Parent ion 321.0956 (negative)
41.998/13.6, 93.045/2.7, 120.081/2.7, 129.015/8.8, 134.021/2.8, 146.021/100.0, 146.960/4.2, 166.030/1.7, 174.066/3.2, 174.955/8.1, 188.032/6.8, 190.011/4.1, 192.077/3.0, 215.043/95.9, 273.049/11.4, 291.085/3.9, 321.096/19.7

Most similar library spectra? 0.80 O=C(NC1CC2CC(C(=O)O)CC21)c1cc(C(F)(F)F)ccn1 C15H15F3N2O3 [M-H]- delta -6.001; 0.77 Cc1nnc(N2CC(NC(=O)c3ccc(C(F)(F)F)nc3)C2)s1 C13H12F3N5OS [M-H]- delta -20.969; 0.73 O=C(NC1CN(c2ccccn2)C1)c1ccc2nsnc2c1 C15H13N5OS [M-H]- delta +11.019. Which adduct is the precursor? [M-H]-. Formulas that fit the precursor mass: C11H22Cl2F2N2O2 (+0.7 ppm), C15H13F3N4O (-3.9 ppm), C14H21Cl2FN2O (+4.3 ppm); 33 CHNOPSFCl formulas within 5 ppm. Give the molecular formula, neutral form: C15H13F3N4O. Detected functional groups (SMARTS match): amide; pyridine; trifluoromethyl. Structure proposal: c1cc(C(=O)NC2CN(c3ccccn3)C2)cnc1C(F)(F)F. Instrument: Orbitrap ID-X. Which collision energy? NCE 30.
